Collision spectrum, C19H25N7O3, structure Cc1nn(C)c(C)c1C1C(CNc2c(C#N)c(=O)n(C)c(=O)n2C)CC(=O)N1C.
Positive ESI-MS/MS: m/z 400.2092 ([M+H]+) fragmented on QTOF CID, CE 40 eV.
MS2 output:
259.083: 8 (C12H11N4O3+); 249.098: 27 (C11H13N4O3+); 232.072: 7 (C11H10N3O3+); 221.104: 27 (C10H13N4O2+); 220.144: 13 (C12H18N3O+); 193.072: 16 (C8H9N4O2+)
189.103: 18 (C11H13N2O+); 161.108: 10 (C10H13N2+); 149.108: 17 (C9H13N2+); 111.092: 22 (C6H11N2+); 110.060: 100 (C6H8NO+); 98.060: 13 (C5H8NO+)
